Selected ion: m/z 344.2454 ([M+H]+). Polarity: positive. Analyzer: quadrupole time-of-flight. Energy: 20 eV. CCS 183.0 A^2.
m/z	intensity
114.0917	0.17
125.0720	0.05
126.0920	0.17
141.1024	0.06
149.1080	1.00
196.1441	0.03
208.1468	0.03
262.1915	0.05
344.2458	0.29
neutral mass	343.2372
precursor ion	C19H30N5O+
fragments	262.1915 C15H24N3O+; 196.1441 C10H18N3O+; 149.1080 C9H13N2+; 141.1024 C7H13N2O+; 126.0920 C7H12NO+; 125.0720 C6H9N2O+; 114.0917 C6H12NO+
formula	C19H29N5O
rdbe	8
groups	secondary amine, tertiary amine, pyridine, morpholine, imidazole
smiles	CCN1CCOC(CNC(C)c2cncc(C)c2)C1c1nccn1C
name	{[(2S,3S)-4-ethyl-3-(1-methyl-1H-imidazol-2-yl)morpholin-2-yl]methyl}[1-(5-methylpyridin-3-yl)ethyl]amine
